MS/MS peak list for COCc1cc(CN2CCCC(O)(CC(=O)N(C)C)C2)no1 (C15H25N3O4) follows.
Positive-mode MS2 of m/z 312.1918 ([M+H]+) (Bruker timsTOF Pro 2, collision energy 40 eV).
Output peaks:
mass=221.1292;height=100.0
mass=109.0896;height=17.8
mass=136.0771;height=12.6
mass=181.1345;height=12.0
mass=96.0820;height=10.5
mass=161.1080;height=8.4
mass=152.1079;height=6.1
mass=108.0820;height=3.8
mass=123.0687;height=2.9
mass=112.0765;height=2.9
mass=194.1181;height=2.6
mass=72.0455;height=2.4
mass=155.0824;height=2.3
